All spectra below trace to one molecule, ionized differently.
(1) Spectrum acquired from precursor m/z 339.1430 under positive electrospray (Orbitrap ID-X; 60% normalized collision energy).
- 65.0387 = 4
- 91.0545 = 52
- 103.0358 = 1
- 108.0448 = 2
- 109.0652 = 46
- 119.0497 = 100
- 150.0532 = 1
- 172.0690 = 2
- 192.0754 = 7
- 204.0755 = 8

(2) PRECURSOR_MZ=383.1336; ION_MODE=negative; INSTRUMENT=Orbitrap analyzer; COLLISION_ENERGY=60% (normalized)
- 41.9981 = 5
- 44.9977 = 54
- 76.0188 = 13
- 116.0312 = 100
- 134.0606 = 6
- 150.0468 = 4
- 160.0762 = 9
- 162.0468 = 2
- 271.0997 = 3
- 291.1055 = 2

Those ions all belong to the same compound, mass 338.1357 from 339.1430 as [M+H]+; 338.1354 from 383.1336 as [M+HCOO]-.
Proposed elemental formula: C16H17F3N4O
Major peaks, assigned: from the [M+HCOO]- precursor, 150.0468 C7H5FN3-, 134.0606 C8H8NO-, 41.9981 CNO-
What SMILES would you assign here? Cc1cccc(C(=O)NCc2nnc3n2CCC(C(F)(F)F)C3)c1
